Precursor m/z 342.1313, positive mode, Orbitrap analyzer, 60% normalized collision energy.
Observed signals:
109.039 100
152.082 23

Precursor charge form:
[M+H]+
Which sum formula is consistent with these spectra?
C15H15N7O3
Write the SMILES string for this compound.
Cn1cc(C(=O)NCCn2cc(-c3ccc(C(=O)O)cn3)nn2)cn1
